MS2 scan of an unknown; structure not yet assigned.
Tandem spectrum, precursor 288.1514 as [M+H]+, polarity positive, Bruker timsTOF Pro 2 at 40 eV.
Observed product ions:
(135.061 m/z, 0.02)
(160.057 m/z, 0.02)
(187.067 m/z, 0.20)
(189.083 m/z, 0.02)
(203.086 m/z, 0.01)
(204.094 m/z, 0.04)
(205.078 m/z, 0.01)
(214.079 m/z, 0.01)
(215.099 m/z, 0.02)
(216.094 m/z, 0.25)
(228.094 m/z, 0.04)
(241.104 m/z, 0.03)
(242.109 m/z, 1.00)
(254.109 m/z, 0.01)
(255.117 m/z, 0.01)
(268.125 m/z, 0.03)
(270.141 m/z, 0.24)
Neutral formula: C16H18FN3O
Give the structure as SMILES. Cc1cccc(-c2cnc(N3CCCC(O)C3)nc2)c1F
